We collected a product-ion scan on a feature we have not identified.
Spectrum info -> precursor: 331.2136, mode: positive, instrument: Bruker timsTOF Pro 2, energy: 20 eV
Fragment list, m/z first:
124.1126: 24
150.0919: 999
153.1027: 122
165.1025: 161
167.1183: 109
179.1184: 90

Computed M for [M+H]+: 331.2136 - 1.0073 = 330.2063
A 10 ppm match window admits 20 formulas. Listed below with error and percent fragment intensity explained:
C15H27FN4O3 -1.2 ppm, 100%
C18H26N4O2 +2.3 ppm, 100%
C16H31N2O3P -2.7 ppm, 100%
C11H23FN10O +6.9 ppm, 100%
Tie-break: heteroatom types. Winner C18H26N4O2 (+2.3 ppm, RDBE 8); runner-up C15H27FN4O3 needs more element kinds.
Here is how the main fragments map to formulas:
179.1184 C10H15N2O+, loss of C8H12N2O
167.1183 C9H15N2O+, loss of C9H12N2O
165.1025 C9H13N2O+, loss of C9H14N2O
153.1027 C8H13N2O+, loss of C10H14N2O
150.0919 C9H12NO+, loss of C9H15N3O
Spectrum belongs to rac-1-ethyl-2,5-dimethyl-N-{[(2R,3S)-2-(1-methyl-1H-pyrazol-4-yl)oxolan-3-yl]methyl}-1H-pyrrole-3-carboxamide (C18H26N4O2); structure given as c1(C(=O)NCC2CCOC2c2cnn(C)c2)cc(C)n(CC)c1C.
